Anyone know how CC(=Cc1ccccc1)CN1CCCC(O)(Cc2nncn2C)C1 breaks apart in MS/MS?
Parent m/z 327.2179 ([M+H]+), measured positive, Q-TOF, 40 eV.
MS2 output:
Peak m/z: 91.055, 98.072, 115.055, 116.062, 129.070, 131.086, 179.130
Height: 35, 3, 3, 7, 9, 100, 4
assignment: C7H7+, C4H8N3+, C9H7+, C9H8+, C10H9+, C10H11+, C9H15N4+
CCS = 182.2
